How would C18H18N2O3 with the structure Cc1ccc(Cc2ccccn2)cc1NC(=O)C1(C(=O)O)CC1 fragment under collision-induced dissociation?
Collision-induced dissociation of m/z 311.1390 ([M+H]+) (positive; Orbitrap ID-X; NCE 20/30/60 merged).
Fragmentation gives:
65.038 (6), 69.033 (13), 92.049 (7), 93.057 (5), 95.013 (11), 106.065 (6), 107.073 (31), 110.060 (32), 113.023 (5), 167.073 (24), 182.097 (10), 199.123 (100), 249.139 (27), 267.150 (70), 293.129 (5), 311.139 (59)
